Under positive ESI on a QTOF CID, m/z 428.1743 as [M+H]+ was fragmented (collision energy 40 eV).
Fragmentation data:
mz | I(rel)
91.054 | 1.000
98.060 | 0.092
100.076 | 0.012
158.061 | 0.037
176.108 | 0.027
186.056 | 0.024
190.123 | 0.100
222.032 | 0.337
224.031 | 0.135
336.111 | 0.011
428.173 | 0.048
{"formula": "C23H26ClN3O3", "smiles": "O=C(NCC1CN(Cc2ccccc2)CCO1)c1ccc(Cl)c(N2CCCC2=O)c1"}
